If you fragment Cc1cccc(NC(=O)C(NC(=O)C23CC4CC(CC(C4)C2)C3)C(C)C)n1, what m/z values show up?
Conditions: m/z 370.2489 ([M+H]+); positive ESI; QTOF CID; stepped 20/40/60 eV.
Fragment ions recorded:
92.0497 4
93.0702 3
107.0857 3
109.0764 51
135.1174 100
163.1129 2
234.1858 10
262.1806 9
370.2498 36
CCS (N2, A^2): 198.3
